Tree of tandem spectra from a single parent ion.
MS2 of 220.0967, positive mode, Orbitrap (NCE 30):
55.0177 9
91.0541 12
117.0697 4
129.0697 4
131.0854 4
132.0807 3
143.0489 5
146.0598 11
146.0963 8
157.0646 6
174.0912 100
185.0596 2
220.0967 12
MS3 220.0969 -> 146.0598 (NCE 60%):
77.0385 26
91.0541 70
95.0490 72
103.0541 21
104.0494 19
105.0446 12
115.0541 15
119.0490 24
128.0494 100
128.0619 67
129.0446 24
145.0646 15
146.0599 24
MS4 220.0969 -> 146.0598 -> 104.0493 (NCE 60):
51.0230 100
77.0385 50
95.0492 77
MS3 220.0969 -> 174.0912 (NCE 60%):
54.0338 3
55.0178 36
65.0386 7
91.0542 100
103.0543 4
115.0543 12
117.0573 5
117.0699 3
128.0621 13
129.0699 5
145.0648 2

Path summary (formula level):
C12H14NO3+ -(C3H6O2)-> C9H8NO+ -(C2H2O)-> C7H6N+
C12H14NO3+ -(CH2O2)-> C11H12NO+
Q: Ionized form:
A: [M+H]+
Q: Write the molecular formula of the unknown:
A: C12H13NO3
Q: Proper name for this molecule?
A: 6-oxo-3-phenylpiperidine-3-carboxylic acid
Q: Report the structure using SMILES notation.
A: O=C1CCC(C(=O)O)(c2ccccc2)CN1
